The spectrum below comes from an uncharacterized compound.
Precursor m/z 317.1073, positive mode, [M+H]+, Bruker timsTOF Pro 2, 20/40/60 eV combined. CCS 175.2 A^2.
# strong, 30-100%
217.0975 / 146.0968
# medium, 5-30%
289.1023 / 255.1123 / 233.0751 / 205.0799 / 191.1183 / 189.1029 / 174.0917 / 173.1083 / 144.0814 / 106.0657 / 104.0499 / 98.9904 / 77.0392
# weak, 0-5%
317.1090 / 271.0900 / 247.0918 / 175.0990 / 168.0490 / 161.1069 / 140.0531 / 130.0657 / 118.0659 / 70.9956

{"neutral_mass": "316.0994", "precursor_ion": "C15H17N4O2S+", "formula": "C15H16N4O2S", "rdbe": "10", "groups": "amide, lactam, benzene ring", "smiles": "Cc1nnsc1C(=O)NC1CCCN(c2ccccc2)C1=O", "name": "4-methyl-N-(2-oxo-1-phenylpiperidin-3-yl)-1,2,3-thiadiazole-5-carboxamide"}
